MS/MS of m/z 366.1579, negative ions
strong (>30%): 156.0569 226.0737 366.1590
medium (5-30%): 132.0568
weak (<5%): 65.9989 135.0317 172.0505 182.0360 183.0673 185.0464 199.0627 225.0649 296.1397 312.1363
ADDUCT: [M-H]-
FORMULA: C19H21N5O3
FRAGMENTS: 226.0737 C11H8N5O-
SMILES: CC(C)C1OCCC1C(=O)Nc1ccccc1-n1ncc2c(=O)[nH]cnc21
NAME: N-(2-{4-oxo-1H,4H,5H-pyrazolo[3,4-d]pyrimidin-1-yl}phenyl)-2-(propan-2-yl)oxolane-3-carboxamide
INSTRUMENT: Bruker timsTOF Pro 2
COLLISION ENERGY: 40 eV
CCS: 187.4
